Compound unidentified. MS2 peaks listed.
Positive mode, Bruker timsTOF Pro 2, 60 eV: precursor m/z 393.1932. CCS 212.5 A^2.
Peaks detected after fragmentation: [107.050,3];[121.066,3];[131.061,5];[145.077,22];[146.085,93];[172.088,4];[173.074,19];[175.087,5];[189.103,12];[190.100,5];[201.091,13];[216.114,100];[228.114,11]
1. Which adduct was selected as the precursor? [M+H]+
2. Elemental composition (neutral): C22H24N4O3
3. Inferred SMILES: COc1ccc(CN2CCC(NC(=O)c3ccc4nc(C)n(C)c4c3)C2=O)cc1
4. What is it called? N-{1-[(4-methoxyphenyl)methyl]-2-oxopyrrolidin-3-yl}-1,2-dimethyl-1H-1,3-benzodiazole-6-carboxamide
